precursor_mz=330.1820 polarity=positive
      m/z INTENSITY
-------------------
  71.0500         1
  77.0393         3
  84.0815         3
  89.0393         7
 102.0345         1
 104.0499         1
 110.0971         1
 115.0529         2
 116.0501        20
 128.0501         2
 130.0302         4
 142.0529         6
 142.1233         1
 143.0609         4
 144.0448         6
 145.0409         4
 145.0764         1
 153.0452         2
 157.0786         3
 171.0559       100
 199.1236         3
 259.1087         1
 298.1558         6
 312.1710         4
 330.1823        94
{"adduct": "[M+H]+", "candidate_formulas": "C18H23N3O3 (+2.4 ppm), C12H25F2N3O5 (-4.6 ppm), C13H24ClN7O (+5.0 ppm); 36 CHNOPSFCl formulas within 10 ppm", "formula": "C18H23N3O3", "precursor_ion": "C18H24N3O3+", "neutral_losses": "H2O (water) to 312.1710; CH4O (methanol) to 298.1558", "diagnostic_ions": "77.0393 = phenyl", "rdbe": "9", "groups": "amide, methoxy, benzene ring, morpholine, pyrazole", "smiles": "COCC1CN(C(=O)c2ccnn2-c2ccccc2)CC(C)(C)O1", "instrument": "Bruker timsTOF Pro 2", "collision_energy": "stepped 20/40/60 eV", "ccs": "177.0"}
